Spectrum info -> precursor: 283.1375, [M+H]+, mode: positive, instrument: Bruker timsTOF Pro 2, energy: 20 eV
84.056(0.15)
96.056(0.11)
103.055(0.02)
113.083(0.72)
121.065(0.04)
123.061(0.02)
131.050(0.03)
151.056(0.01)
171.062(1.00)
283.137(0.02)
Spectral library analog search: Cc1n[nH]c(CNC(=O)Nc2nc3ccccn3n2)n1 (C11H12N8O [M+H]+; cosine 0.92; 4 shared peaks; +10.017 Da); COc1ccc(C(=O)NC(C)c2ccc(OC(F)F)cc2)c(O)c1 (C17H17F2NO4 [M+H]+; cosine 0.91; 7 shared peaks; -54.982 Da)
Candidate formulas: C8H22N6OS2 (+2.0 ppm), C13H16F2N4O (+3.6 ppm), C16H15FN4 (+7.6 ppm); 21 CHNOPSFCl formulas within 10 ppm
What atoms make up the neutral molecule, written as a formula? C13H16F2N4O
Fragment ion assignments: 171.062 C9H9F2O+, 121.065 C8H9O+, 113.083 C4H9N4+, 84.056 C3H6N3+
Deduced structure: CC(NCc1ncnn1C)c1cccc(OC(F)F)c1
